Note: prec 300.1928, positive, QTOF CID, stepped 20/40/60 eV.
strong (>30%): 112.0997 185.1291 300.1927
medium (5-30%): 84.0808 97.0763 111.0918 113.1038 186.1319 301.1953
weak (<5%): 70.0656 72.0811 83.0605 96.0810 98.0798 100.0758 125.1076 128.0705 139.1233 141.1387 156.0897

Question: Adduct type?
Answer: [M+H]+
Question: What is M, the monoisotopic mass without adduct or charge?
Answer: 299.1845
Question: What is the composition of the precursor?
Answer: C14H26N3O4+
Question: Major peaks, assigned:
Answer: 185.1291 C9H17N2O2+, 139.1233 C8H15N2+, 112.0997 C6H12N2+, 111.0918 C6H11N2+, 97.0763 C5H9N2+, 84.0808 C5H10N+, 70.0656 C4H8N+
Question: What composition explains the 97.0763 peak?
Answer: C5H9N2+
Question: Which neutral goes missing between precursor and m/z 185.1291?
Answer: C5H9NO2
Question: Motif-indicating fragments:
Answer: 100.0758 = methylene-morpholinium
Question: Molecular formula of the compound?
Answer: C14H25N3O4
Question: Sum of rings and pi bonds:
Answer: 4
Question: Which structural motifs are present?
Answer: carboxylic acid; amide; tertiary amine; piperazine; morpholine
Question: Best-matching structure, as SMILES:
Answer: C1COCCN1C(=O)C(C)N1CCN(C(C)C(=O)O)CC1
